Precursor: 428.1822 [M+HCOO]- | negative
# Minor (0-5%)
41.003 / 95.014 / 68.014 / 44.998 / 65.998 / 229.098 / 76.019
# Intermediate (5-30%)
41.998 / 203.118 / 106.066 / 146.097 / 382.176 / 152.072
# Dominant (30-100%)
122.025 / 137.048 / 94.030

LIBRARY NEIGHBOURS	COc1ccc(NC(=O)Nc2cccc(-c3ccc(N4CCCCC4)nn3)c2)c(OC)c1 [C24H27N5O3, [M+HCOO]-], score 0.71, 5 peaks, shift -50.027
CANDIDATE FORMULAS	C21H25N3O4 (-1.3 ppm), C15H26N7O3P (+1.4 ppm), C16H28F3N3O2S (-3.7 ppm), C15H31Cl2N5O2 (-3.9 ppm), C22H21N7 (-4.8 ppm); 34 CHNOPSFCl formulas within 5 ppm
FORMULA	C21H25N3O4
NEUTRAL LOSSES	CH2O2 (formic acid from the adduct) to 382.176
SMILES	COc1ccc(NC(=O)NCC2CC(=O)N(c3ccc(C)cc3)C2)cc1OC
INSTRUMENT	Orbitrap ID-X, MSn scans merged into one pseudo-MS2
COLLISION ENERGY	merged NCE 15/20/40/60
